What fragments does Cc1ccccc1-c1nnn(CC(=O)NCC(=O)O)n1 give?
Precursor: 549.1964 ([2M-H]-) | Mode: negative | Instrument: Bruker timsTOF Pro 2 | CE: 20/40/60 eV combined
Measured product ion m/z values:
ProductMz, height
85.0402, 2
131.0618, 3
132.0817, 7
134.0608, 2
149.0720, 7
159.0680, 18
202.0982, 3
274.0954, 100
CCS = 228.6
